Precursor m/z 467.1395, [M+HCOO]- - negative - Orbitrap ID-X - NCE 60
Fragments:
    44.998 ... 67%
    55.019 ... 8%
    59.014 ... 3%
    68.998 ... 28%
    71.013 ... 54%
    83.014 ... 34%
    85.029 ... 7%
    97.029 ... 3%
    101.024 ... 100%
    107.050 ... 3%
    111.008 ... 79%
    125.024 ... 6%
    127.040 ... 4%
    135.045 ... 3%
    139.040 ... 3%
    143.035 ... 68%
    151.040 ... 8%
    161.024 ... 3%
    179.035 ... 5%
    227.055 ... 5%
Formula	C17H26O12
Class	Prenol lipids / Terpene glycosides
Smiles	COC(=O)C1=COC(OC2OC(CO)C(O)C(O)C2O)C2C(CO)C(O)C(O)C12
